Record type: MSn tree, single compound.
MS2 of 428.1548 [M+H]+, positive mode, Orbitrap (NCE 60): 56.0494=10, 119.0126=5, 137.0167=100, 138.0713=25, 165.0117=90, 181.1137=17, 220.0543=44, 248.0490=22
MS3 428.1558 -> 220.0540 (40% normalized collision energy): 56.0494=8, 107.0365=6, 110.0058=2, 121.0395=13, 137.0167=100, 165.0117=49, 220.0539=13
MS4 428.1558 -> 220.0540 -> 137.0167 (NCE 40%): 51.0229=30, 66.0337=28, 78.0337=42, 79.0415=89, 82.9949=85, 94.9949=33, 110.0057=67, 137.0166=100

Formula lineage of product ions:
C21H23FN5O2S+ -(C11H13FN2O)-> C10H10N3OS+ -(C4H5NO)-> C6H5N2S+
Which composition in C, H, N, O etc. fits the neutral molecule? C21H22FN5O2S. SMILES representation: CCc1nc2sc(C(c3ccco3)N3CCN(c4ccccc4F)CC3)c(O)n2n1.
